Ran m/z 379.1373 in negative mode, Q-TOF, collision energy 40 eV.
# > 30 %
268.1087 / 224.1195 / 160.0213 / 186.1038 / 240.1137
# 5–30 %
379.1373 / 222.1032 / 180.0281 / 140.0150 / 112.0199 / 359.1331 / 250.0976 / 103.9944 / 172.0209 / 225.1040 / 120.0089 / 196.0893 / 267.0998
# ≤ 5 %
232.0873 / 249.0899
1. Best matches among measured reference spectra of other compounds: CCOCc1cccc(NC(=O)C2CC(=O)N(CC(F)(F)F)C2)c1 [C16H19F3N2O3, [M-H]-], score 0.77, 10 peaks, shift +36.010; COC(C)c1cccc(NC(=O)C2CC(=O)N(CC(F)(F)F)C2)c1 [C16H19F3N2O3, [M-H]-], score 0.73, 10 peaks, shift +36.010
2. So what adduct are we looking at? [M-H]-
3. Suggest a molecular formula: C18H19F3N4O2
4. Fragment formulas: 268.1087 C15H14N3O2-, 224.1195 C14H14N3-, 160.0213 C6H4F2NO2-
5. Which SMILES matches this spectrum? C1C(C(=O)Nc2cc(C)nn2-c2ccc(C)cc2)CC(=O)N1CC(F)(F)F
